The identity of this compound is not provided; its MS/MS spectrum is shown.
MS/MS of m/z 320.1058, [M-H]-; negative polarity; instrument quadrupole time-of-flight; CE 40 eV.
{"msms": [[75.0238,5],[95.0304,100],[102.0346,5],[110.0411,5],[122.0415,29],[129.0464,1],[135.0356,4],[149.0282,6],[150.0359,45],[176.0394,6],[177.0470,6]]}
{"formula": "C15H16FN3O4", "smiles": "O=C(c1nn(-c2cccc(F)c2)cc1O)N1CC(O)CC1CO", "name": "1-(3-fluorophenyl)-3-[(2S,4R)-4-hydroxy-2-(hydroxymethyl)pyrrolidine-1-carbonyl]-1H-pyrazol-4-ol"}
